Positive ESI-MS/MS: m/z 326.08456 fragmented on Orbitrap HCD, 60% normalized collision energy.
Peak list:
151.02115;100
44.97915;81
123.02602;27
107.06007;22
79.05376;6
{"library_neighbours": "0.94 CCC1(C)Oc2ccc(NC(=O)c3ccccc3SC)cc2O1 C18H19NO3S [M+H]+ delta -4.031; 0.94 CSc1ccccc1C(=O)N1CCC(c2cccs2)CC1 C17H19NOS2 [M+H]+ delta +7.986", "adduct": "[M+H]+", "neutral_mass": "325.0773", "candidate_formulas": "C18H15NO3S (+0.1 ppm), C10H16F5NO3S (+0.5 ppm), C10H14ClF6N3 (-2.3 ppm); 35 CHNOPSFCl formulas within 5 ppm", "formula": "C18H15NO3S", "fragments": "151.02115 C8H7OS+; 123.02602 C7H7S+; 79.05376 C6H7+; 44.97915 CHS+", "smiles": "CSc1ccccc1C(=O)OCc1cc(-c2ccccc2)on1"}
